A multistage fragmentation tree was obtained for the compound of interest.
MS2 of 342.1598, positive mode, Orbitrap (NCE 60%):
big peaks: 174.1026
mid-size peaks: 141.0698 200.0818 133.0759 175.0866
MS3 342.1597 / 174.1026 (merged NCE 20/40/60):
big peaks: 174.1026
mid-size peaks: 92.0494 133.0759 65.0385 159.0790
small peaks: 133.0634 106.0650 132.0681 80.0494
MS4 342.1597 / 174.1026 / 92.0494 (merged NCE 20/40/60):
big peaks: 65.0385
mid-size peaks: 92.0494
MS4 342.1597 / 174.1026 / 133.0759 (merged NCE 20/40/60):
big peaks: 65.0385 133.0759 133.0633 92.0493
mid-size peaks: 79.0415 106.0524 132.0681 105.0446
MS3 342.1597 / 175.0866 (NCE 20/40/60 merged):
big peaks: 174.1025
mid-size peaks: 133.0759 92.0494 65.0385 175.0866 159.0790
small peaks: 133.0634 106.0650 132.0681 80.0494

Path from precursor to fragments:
C22H20N3O+, minus C12H8O gives C10H12N3+, minus C2H3N gives C8H9N2+
In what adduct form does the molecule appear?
[M+H]+
Identify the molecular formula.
C22H19N3O
Identify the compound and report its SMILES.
Cc1nc2ccc(NC(=O)Cc3cccc4ccccc34)cc2nc1C
State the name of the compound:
N-(2,3-dimethyl-6-quinoxalinyl)-2-(1-naphthyl)acetamide
